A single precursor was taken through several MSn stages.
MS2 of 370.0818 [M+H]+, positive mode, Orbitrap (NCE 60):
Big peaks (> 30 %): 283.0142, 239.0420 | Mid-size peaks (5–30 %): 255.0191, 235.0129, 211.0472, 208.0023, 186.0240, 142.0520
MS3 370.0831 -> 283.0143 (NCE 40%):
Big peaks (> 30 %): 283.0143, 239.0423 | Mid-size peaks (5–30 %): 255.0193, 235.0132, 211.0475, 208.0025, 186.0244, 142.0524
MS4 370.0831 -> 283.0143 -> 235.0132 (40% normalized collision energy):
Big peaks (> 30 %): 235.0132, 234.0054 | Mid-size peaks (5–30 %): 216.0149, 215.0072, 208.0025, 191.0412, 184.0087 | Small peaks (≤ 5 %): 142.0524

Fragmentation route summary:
C16H15F3N3O2S+ -(C4H9NO)-> C12H6F3N2OS+ -(CHFO)-> C11H5F2N2S+
Give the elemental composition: C16H14F3N3O2S
Connectivity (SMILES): CCCNC(=O)CSc1nc(-c2ccco2)cc(C(F)(F)F)c1C#N
